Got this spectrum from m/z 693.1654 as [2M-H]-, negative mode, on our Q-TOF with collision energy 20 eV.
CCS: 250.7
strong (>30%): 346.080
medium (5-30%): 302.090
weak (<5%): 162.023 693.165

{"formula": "C14H21NO5S2", "precursor_ion": "C28H41N2O10S4-", "fragments": "302.090 C13H20NO3S2-", "groups": "carboxylic acid, alcohol, sulfonamide, pyrrolidine, thiophene", "smiles": "CC(C)(C)c1sc(C(=O)O)cc1S(=O)(=O)N1CCCC1CO"}
